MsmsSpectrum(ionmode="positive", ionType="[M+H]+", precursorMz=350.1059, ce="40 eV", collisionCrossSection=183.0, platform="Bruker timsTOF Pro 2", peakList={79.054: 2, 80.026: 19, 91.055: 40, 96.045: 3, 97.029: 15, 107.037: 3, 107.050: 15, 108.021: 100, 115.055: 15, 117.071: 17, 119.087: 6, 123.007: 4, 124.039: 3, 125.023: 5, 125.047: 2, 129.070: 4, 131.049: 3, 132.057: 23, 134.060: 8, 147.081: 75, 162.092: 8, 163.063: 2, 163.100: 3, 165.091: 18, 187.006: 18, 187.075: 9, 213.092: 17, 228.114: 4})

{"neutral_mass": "349.0984", "precursor_ion": "C17H20NO5S+", "fragments": "147.081 C10H11O+, 108.021 C6H4O2+, 91.055 C7H7+", "formula": "C17H19NO5S", "rdbe": "9", "groups": "amide, methoxy, benzene ring, furan", "name": "5-(methanesulfonylmethyl)-N-[1-(4-methoxyphenyl)cyclopropyl]furan-2-carboxamide", "smiles": "COc1ccc(C2(NC(=O)c3ccc(CS(C)(=O)=O)o3)CC2)cc1"}
